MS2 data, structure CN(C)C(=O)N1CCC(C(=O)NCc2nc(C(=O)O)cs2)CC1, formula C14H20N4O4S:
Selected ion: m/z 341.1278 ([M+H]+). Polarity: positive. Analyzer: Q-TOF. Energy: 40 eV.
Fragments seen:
m/z | RA | Ion
:--- | :--- | :---
72.045 | 79 | C3H6NO+
84.081 | 82 | C5H10N+
94.065 | 36 | C6H8N+
98.006 | 95 | C4H4NS+
110.084 | 66 | C6H10N2+
112.076 | 346 | C6H10NO+
123.092 | 101 | C7H11N2+
137.070 | 46 | C7H9N2O+
138.056 | 30 | C7H8NO2+
139.091 | 29 | 
141.997 | 1000 | C5H4NO2S+
159.023 | 33 | 
166.991 | 521 | C6H3N2O2S+
185.002 | 223 | C6H5N2O3S+
208.091 | 65 | C10H14N3S+
278.060 | 201 | C12H12N3O3S+
